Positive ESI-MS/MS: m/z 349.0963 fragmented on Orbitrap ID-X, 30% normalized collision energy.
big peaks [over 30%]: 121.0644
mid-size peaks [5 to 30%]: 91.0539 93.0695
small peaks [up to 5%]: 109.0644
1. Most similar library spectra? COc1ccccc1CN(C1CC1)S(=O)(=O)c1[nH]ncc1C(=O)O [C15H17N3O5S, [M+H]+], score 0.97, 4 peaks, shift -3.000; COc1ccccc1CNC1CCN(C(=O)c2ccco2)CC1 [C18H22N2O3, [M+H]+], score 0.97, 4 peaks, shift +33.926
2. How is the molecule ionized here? [M+H]+
3. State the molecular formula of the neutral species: C15H16N4O4S
4. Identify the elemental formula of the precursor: C15H17N4O4S+
5. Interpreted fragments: 121.0644 C8H9O+, 93.0695 C7H9+, 91.0539 C7H7+
6. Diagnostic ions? 91.0539 = benzyl/tropylium
7. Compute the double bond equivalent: 10
8. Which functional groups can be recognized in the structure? sulfone; methoxy; benzene ring; pyrazole; pyrimidine
9. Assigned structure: COc1ccccc1Cn1cnc2c(c(S(C)(=O)=O)nn2C)c1=O
